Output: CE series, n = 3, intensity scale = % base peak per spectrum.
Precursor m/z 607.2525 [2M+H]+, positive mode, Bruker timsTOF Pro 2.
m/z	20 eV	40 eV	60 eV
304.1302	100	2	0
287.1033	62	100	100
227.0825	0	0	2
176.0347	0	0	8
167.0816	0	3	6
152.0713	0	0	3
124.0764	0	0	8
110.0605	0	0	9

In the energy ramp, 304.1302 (C15H18N3O4+) starts as the base peak and 287.1033 (C15H15N2O4+) ends as it.
Molecular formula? C15H17N3O4. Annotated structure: COc1ccc(C(N)=O)cc1NC(=O)Cc1c(C)noc1C. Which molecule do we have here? 3-[2-(3,5-dimethyl-1,2-oxazol-4-yl)acetamido]-4-methoxybenzamide.
